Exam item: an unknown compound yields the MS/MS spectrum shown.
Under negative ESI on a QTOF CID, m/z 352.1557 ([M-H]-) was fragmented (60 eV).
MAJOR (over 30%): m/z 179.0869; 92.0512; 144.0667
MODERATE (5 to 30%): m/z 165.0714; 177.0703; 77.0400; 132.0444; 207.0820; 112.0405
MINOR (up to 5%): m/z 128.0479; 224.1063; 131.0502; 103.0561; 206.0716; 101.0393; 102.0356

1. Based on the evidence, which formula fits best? C21H23NO4
2. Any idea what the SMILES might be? COC1(C(=O)O)CCN(C(=O)CC(c2ccccc2)c2ccccc2)C1
